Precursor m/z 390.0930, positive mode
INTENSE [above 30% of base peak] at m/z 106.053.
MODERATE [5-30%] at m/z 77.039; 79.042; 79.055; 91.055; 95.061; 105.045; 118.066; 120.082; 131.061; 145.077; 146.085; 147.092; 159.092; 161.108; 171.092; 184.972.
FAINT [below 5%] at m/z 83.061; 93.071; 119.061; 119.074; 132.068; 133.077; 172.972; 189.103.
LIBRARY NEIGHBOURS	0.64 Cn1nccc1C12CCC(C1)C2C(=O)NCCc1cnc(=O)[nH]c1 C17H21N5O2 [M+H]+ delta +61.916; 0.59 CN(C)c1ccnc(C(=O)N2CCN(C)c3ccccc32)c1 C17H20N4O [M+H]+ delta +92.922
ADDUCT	[M+H]+
FORMULA	C17H20BrN5O
SMILES	C(=O)(NCc1cc(Br)cnc1N)C1C2CCC1(c1ccnn1C)C2
INSTRUMENT	Bruker timsTOF Pro 2
COLLISION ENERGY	60 eV
CCS	186.2
